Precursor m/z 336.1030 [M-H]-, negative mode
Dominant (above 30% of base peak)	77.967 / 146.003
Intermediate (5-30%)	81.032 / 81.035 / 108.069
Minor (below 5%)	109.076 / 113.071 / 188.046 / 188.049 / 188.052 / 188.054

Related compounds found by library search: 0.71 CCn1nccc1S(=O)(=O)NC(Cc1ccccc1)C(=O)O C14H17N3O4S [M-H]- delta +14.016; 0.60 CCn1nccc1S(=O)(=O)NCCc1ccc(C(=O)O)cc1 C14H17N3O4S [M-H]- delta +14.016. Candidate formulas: C7H19Cl2F2N9 (-1.7 ppm), C15H19N3O4S (+1.9 ppm), C13H16FN7OS (-5.4 ppm), C17H20ClNO4 (+6.5 ppm); 68 CHNOPSFCl formulas within 10 ppm. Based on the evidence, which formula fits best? C15H19N3O4S. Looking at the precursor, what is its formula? C15H18N3O4S-. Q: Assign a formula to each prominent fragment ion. 146.003 C3H4N3O2S-, 77.967 NO2S-. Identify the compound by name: 2-(4-{[1-(propan-2-yl)-1H-imidazole-4-sulfonamido]methyl}phenyl)acetic acid. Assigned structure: CC(C)n1cnc(S(=O)(=O)NCc2ccc(CC(=O)O)cc2)c1. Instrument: Bruker timsTOF Pro 2. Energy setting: 60 eV. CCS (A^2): 170.4.
